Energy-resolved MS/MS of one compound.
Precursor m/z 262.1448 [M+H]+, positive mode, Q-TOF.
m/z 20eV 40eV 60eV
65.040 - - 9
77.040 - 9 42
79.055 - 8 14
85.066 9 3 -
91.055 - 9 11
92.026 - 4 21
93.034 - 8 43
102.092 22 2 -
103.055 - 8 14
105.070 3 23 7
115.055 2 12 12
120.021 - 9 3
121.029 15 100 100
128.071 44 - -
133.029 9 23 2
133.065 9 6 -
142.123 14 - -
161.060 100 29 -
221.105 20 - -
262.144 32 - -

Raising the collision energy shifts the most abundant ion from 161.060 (C10H9O2+) to 121.029 (C7H5O2+).
- Assign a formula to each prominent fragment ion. 221.105 C12H15NO3+; 161.060 C10H9O2+; 133.029 C8H5O2+; 128.071 C6H10NO2+; 121.029 C7H5O2+; 115.055 C9H7+; 105.070 C8H9+; 103.055 C8H7+
- Write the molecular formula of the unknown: C15H19NO3
- Assigned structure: C=CCOc1ccccc1C(=O)N1CC(COC)C1
